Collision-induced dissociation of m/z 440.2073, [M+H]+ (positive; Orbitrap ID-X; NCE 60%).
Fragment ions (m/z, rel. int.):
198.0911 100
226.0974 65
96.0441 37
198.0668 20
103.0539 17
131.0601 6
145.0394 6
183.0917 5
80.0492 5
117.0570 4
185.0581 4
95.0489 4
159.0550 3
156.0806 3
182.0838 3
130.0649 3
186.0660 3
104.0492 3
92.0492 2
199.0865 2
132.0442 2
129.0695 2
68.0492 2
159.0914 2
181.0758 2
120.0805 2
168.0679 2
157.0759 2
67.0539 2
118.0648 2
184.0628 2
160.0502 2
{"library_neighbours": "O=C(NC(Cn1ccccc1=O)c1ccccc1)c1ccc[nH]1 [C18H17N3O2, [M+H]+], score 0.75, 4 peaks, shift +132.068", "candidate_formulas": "C18H35ClN3O5P (-0.6 ppm), C13H32F2N5O7P (-1.6 ppm), C26H25N5O2 (-1.8 ppm), C19H30FN7S2 (+2.8 ppm), C26H30FNO2S (+4.3 ppm); 63 CHNOPSFCl formulas within 5 ppm", "formula": "C26H25N5O2", "fragments": "226.0974 C13H12N3O+, 198.0911 C13H12NO+, 183.0917 C12H11N2+, 145.0394 C8H5N2O+, 131.0601 C8H7N2+, 103.0539 C8H7+, 96.0441 C5H6NO+, 80.0492 C5H6N+", "smiles": "O=C(Nc1cc(C2CC2)nn1-c1ccccc1)NC(Cn1ccccc1=O)c1ccccc1"}
